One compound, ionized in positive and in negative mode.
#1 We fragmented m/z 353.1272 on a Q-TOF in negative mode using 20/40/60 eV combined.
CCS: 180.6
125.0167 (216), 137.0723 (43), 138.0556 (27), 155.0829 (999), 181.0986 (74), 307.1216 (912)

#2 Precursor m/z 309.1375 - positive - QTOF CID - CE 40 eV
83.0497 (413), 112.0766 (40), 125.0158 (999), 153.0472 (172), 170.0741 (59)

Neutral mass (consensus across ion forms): 308.1290 from 353.1272 as [M+HCOO]-; 308.1302 from 309.1375 as [M+H]+
1. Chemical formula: C16H21ClN2O2
2. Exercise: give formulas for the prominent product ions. from the [M+HCOO]- precursor, 307.1216 C16H20ClN2O2-; 181.0986 C9H13N2O2-; 155.0829 C7H11N2O2-; 137.0723 C7H9N2O-; 125.0167 C7H6Cl-
3. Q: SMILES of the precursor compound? CC(Cc1ccccc1Cl)NC(=O)CNC(=O)C1CC1C
